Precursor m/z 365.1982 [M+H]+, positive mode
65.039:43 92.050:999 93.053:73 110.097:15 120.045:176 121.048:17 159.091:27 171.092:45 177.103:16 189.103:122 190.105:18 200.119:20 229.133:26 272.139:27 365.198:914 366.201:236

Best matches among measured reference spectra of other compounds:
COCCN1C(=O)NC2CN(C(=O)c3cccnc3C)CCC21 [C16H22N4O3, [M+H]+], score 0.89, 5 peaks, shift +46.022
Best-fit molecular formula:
C21H24N4O2
Give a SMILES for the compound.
Cc1cccc(C(=O)N2CCC(N(C(=O)c3cccc(C)n3)C3CC3)C2)n1
MS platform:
Bruker timsTOF Pro 2
Collision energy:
stepped 20/40/60 eV
CCS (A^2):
183.4
